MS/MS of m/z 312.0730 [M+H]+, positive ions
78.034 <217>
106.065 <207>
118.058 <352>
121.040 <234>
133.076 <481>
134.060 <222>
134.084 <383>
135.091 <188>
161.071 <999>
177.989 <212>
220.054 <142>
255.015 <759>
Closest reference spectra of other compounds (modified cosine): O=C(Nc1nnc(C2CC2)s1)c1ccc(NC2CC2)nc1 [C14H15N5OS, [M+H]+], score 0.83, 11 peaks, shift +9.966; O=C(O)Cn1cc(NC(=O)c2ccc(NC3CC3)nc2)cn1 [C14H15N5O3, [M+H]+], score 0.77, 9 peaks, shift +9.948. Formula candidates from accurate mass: C13H17Cl2F2NO (+0.6 ppm), C12H11F2N5OS (+1.6 ppm), C9H12F3N5O2S (-2.1 ppm), C11H15F2NO5S (+5.9 ppm); 55 CHNOPSFCl formulas within 10 ppm. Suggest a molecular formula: C12H11F2N5OS. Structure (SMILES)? O=C(Nc1nnc(C(F)F)s1)c1ccc(NC2CC2)nc1. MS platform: Bruker timsTOF Pro 2. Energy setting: 40 eV. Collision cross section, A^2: 170.5.
